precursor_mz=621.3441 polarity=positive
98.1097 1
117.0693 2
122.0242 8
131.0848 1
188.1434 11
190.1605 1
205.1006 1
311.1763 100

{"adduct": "[2M+H]+", "neutral_mass": "310.1681", "formula": "C19H22N2O2", "fragments": "311.1763 C19H23N2O2+; 188.1434 C13H18N+; 122.0242 C6H4NO2+", "smiles": "c1(CCC2CCN(C(=O)c3cc[nH]c(=O)c3)CC2)ccccc1", "name": "4-[4-(2-phenylethyl)piperidine-1-carbonyl]-1,2-dihydropyridin-2-one", "instrument": "Bruker timsTOF Pro 2", "collision_energy": "60 eV", "ccs": "262.0"}
